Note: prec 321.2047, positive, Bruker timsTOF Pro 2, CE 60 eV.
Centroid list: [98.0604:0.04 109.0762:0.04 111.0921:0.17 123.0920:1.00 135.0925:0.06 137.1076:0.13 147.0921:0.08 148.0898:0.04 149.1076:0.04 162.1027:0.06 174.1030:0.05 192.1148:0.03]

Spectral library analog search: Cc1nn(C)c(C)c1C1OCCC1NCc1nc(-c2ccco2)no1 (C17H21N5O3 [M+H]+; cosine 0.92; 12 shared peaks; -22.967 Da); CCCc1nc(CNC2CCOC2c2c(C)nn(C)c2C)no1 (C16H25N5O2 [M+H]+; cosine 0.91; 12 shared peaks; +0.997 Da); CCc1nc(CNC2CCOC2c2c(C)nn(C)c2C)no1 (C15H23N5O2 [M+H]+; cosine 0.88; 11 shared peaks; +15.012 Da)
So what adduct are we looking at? [M+H]+
Formula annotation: C15H24N6O2
Exercise: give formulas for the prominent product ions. 137.1076 C8H13N2+; 123.0920 C7H11N2+; 111.0921 C6H11N2+
Structure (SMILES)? Cc1nn(C)c(C)c1C1OCCC1NCc1nc(N(C)C)no1
